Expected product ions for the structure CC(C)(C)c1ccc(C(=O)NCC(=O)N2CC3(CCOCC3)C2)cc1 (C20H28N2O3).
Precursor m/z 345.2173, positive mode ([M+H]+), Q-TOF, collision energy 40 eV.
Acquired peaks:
161.097:100  128.107:16  146.073:6
